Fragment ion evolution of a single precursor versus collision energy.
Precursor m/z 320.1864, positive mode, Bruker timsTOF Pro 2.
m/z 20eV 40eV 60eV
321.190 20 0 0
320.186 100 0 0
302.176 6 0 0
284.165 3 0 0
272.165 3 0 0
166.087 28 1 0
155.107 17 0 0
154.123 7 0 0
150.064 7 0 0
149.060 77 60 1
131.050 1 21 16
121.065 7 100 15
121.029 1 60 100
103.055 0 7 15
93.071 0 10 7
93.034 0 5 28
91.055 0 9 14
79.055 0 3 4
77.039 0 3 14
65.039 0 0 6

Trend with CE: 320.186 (C18H26NO4+) dominant early, 121.029 (C7H5O2+) dominant late.
1. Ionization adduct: [M+H]+
2. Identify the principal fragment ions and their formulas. 166.087 C9H12NO2+; 155.107 C9H15O2+; 149.060 C9H9O2+; 131.050 C9H7O+; 121.065 C8H9O+; 121.029 C7H5O2+; 103.055 C8H7+; 93.034 C6H5O+
3. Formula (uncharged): C18H25NO4
4. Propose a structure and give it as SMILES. CCOc1ccccc1C(=O)NCC12CCCC(CO)(CO1)C2
